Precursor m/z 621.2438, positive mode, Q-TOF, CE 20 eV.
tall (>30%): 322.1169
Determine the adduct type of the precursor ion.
[2M+Na]+
Deduce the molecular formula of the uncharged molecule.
C16H17N3O3
Assigned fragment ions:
322.1169 C16H17N3NaO3+
rdbe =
10
